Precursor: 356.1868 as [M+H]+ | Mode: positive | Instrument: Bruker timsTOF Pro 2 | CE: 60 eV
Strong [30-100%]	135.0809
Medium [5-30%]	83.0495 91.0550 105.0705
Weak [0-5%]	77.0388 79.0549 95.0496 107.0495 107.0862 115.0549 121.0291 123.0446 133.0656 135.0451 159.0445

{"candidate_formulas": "C16H28F3NO2S (+0.7 ppm), C21H25NO4 (+3.3 ppm), C16H26ClN5O2 (+5.7 ppm), C19H25N5S (-10.0 ppm); 43 CHNOPSFCl formulas within 10 ppm", "formula": "C21H25NO4", "smiles": "Cc1cc(CNC(=O)c2ccccc2OCC2CCCO2)cc(C)c1O"}
